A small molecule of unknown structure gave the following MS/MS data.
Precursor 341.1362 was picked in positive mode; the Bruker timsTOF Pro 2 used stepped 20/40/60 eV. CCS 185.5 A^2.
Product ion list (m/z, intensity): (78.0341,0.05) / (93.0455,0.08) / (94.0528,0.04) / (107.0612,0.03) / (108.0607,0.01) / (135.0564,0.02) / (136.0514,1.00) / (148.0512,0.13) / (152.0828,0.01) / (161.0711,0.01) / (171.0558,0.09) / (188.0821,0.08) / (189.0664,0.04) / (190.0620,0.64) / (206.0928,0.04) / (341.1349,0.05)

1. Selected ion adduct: [M+H]+
2. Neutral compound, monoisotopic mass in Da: 340.1284
3. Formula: C16H16N6O3
4. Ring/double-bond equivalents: 12
5. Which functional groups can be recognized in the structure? amide; urea; benzene ring; pyridine
6. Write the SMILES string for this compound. NC(=O)Nc1ccc(NC(=O)CCn2nc3ccccn3c2=O)cc1
